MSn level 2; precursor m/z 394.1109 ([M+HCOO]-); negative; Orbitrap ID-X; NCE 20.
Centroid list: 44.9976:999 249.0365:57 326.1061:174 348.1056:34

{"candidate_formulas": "C16H20ClN5S (-0.3 ppm), C18H17F2NO4 (+0.4 ppm), C14H24NO5PS (+4.1 ppm), C12H26F2NO2PS2 (+4.7 ppm); 43 CHNOPSFCl formulas within 5 ppm", "formula": "C18H17F2NO4", "smiles": "O=C(c1cc(F)c(Oc2ccccc2)c(F)c1)N1CC(O)CC1CO"}
